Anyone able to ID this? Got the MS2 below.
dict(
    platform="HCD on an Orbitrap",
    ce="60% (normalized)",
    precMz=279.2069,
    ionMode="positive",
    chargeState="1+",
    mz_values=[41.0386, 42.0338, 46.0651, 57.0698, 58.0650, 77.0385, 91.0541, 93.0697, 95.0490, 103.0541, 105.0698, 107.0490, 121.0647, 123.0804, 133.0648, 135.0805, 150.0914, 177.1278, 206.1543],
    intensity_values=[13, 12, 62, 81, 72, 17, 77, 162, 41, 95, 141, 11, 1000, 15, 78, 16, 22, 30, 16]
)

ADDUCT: [M+H]+
FORMULA: C16H26N2O2
SMILES: CCCCOc1cccc(CCNCC(=O)N(C)C)c1
NAME: Evenamide
